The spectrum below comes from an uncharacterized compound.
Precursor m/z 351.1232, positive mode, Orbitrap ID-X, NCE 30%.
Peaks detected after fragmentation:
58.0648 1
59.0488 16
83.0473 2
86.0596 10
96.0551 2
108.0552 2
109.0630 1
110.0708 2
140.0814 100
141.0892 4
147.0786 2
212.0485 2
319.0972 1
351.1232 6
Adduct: [M+H]+
Precursor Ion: C14H19N6O3S+
Fragments: 140.0814 C6H10N3O+, 59.0488 C3H7O+
Formula: C14H18N6O3S
Rdbe: 9
Smiles: COCCn1cc(NS(=O)(=O)c2cnc3c(c2)c(C)nn3C)cn1
